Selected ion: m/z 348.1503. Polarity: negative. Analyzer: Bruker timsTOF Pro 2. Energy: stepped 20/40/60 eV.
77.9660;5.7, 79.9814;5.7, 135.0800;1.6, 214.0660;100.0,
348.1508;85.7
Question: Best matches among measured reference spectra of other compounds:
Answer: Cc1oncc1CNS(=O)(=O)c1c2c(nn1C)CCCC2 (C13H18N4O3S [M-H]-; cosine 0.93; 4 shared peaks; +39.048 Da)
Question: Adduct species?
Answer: [M-H]-
Question: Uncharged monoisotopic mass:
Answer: 349.1572
Question: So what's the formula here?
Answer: C16H23N5O2S
Question: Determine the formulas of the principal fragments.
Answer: 79.9814 H2NO2S-, 77.9660 NO2S-
Question: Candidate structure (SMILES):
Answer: Cn1nc2c(c1S(=O)(=O)NCc1cnn3c1CCCC3)CCCC2
